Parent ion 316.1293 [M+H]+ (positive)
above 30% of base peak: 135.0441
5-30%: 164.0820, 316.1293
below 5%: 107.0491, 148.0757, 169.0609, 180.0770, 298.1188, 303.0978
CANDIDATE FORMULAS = C16H17N3O4 (+0.4 ppm), C8H19ClFN7O3 (-0.5 ppm), C9H23ClN5O3P (-2.2 ppm), C12H21F3NO3P (+2.9 ppm), C14H22NO5P (-4.9 ppm); 22 CHNOPSFCl formulas within 5 ppm
FORMULA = C16H17N3O4
PRECURSOR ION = C16H18N3O4+
FRAGMENTS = 164.0820 C8H10N3O+; 148.0757 C9H10NO+; 135.0441 C8H7O2+
SMILES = Cc1n[nH]c(=O)c(C(=O)N(C)Cc2ccc(C(=O)O)cc2)c1C
INSTRUMENT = Orbitrap ID-X
COLLISION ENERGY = NCE 20%
